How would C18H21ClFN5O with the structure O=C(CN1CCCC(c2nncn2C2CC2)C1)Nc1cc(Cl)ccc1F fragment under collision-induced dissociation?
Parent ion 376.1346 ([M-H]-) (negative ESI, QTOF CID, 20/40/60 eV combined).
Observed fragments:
96.0564 2
116.0134 6
140.9985 3
151.9906 59
166.0063 2
316.0978 12
356.1292 94
376.1350 100
